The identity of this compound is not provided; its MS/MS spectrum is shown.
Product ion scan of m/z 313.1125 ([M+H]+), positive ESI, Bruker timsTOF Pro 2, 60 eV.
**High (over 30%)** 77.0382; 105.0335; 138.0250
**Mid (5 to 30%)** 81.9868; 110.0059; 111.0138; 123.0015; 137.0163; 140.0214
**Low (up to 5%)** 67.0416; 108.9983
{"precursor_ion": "C16H17N4OS+", "fragments": "138.0250 C6H6N2S+; 111.0138 C5H5NS+; 110.0059 C5H4NS+; 105.0335 C7H5O+; 77.0382 C6H5+", "diagnostic_ions": "105.0335 = benzoyl, 77.0382 = phenyl", "formula": "C16H16N4OS", "groups": "amide; benzene ring; pyrazole; thiazole", "smiles": "c1sc(CN(C)C(=O)c2ccccc2)nc1-c1cnn(C)c1", "name": "N-methyl-N-{[4-(1-methyl-1H-pyrazol-4-yl)-1,3-thiazol-2-yl]methyl}benzamide"}
